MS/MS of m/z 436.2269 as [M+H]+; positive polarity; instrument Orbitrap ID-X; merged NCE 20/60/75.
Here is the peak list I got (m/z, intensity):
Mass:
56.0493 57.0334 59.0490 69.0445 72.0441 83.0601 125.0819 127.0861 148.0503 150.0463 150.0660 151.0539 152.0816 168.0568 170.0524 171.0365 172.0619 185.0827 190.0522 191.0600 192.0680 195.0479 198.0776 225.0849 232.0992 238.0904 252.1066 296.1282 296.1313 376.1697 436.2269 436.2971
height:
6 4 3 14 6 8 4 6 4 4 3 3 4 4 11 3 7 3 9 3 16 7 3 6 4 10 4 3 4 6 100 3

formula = C20H27F2N7O2
smiles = CC1COCCN1c1nc(-c2cnc(N)cc2C(F)F)nc(N2C(C)COCC2C)n1
